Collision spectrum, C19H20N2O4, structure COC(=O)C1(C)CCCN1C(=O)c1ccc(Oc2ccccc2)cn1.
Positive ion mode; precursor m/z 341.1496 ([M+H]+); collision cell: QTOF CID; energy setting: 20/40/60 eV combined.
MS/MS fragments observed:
341.1501 | 224 "C19H21N2O4+"; 281.1295 | 716 "C17H17N2O2+"; 198.0556 | 352 "C12H8NO2+"; 188.0713 | 63 "C11H10NO2+"; 170.0609 | 999 "C11H8NO+"; 142.0658 | 73 "C10H8N+"; 115.0548 | 549
